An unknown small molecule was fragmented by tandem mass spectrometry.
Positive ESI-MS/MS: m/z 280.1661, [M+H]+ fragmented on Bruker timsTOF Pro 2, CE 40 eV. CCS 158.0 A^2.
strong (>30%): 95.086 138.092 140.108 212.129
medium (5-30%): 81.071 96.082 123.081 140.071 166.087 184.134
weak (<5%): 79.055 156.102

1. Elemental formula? C14H21N3O3
2. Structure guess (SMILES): O=C(O)CCC1CCCN(C(=O)CCn2ccnc2)C1
